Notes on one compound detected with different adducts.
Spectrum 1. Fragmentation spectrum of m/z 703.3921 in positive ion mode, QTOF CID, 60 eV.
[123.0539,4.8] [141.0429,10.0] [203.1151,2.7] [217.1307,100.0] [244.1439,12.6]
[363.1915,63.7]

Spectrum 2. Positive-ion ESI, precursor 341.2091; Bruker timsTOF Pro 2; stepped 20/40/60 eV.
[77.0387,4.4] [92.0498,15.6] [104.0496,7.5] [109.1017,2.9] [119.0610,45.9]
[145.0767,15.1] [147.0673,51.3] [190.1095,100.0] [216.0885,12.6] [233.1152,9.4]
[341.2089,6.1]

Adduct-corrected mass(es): 340.2014 from 703.3921 as [2M+Na]+; 340.2018 from 341.2091 as [M+H]+.
Which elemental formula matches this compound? C18H24N6O
Identify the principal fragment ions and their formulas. from the [2M+Na]+ precursor, 363.1915 C18H24N6NaO+, 217.1307 C11H18N2NaO+, 141.0429 C7H6N2Na+, 123.0539 C4H8N2NaO+
Give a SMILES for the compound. CC(NC(=O)NCCC1=CCCCC1)c1nnnn1-c1ccccc1
